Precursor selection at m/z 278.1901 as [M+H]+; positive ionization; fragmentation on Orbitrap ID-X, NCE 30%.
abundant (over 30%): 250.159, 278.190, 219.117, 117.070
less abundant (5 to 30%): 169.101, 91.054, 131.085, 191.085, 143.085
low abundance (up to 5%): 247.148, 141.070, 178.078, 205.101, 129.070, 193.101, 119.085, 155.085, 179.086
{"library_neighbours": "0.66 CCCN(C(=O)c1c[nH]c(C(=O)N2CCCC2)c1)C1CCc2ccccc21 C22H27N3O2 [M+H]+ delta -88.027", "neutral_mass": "277.1830", "candidate_formulas": "C10H21F2N7 (+0.6 ppm), C20H23N (-0.8 ppm), C17H24FNO (-4.9 ppm); 4 CHNOPSFCl formulas within 5 ppm", "formula": "C20H23N", "neutral_losses": "C2H4 (ethylene) to 250.159", "diagnostic_ions": "91.054 = benzyl/tropylium", "rdbe": "10", "class": "Anthracenes", "smiles": "C12CCC(CCCNC)(c3ccccc31)c1ccccc12", "name": "maprotiline"}
